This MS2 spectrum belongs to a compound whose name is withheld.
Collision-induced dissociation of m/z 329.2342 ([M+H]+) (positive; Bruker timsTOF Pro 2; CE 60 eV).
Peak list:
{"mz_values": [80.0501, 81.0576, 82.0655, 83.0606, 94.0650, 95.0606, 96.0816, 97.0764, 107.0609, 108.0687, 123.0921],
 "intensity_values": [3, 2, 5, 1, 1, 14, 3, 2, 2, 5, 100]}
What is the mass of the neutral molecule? 328.2263
Precursor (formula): C19H29N4O+
Fragment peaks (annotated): 123.0921 C7H11N2+; 95.0606 C5H7N2+; 82.0655 C5H8N+
State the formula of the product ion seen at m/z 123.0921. C7H11N2+
If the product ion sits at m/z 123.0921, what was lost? C12H18N2O
Which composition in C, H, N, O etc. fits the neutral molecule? C19H28N4O
What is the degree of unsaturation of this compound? 8
What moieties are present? secondary amine, tertiary amine, benzene ring, morpholine, pyrazole
Identify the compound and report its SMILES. CCc1nn(C)cc1CNCC1OCCN(C)C1c1ccccc1
